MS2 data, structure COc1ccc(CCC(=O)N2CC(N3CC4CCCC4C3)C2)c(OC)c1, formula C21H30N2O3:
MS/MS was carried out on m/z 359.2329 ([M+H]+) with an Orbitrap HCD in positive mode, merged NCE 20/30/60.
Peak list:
# intense, 30-100%
124.1118 [C8H14N+]; 150.1276 [C10H16N+]; 151.0751 [C9H11O2+]; 167.1542 [C10H19N2+]; 359.2333 [C21H31N2O3+]
# moderate, 5-30%
121.0644 [C8H9O+]; 138.1274 [C9H16N+]
# faint, 0-5%
56.0493 [C3H6N+]; 58.0649 [C3H8N+]; 81.0695 [C6H9+]; 95.0852 [C7H11+]
